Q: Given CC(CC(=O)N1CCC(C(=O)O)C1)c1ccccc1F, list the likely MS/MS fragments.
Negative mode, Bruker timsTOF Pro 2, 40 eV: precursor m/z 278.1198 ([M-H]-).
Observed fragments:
(114.0551, 65)
(116.0506, 2)
(133.0659, 3)
(142.0658, 7)
(143.0378, 4)
(144.0454, 100)
(144.0802, 2)
(158.0612, 23)
(160.0767, 51)
(198.0920, 6)
Ion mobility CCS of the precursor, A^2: 167.1
